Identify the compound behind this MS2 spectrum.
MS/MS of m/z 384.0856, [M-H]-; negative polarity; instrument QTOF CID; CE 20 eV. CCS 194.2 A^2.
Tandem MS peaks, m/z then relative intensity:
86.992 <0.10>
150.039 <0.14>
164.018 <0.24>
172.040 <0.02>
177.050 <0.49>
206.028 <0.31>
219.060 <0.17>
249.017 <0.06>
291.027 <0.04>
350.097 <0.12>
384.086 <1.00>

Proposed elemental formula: C19H19N3O2S2
Enter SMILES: O=C(CSCc1nc2sc3c(c2c(=O)[nH]1)CCCC3)Nc1ccccc1
